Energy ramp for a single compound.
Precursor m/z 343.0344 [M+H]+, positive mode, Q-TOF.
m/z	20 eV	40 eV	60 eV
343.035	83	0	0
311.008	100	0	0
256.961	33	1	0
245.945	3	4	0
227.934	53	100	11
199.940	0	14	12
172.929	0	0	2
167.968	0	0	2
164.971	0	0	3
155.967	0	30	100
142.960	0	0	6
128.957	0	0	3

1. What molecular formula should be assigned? C14H15ClN2O2S2
2. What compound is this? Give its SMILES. COC1CCN(C(=O)c2csc(-c3ccc(Cl)s3)n2)CC1
3. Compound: 1-[2-(5-chlorothiophen-2-yl)-1,3-thiazole-4-carbonyl]-4-methoxypiperidine
